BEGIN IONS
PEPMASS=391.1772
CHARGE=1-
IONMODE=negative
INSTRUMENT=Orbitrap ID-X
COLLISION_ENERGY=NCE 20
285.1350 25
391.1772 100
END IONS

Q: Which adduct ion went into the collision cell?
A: [M-H]-
Q: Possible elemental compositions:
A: C20H26F2N4S (-0.4 ppm), C22H24N4O3 (-0.9 ppm), C12H30F2N6O2S2 (+1.3 ppm), C11H29FN6O6S (-2.2 ppm); 44 CHNOPSFCl formulas within 5 ppm
Q: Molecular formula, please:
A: C22H24N4O3
Q: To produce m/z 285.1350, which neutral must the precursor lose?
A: C7H6O
Q: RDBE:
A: 13
Q: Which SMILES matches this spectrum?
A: COc1ccccc1CNC(=O)C1CCCN(C(=O)c2ccc3[nH]ncc3c2)C1
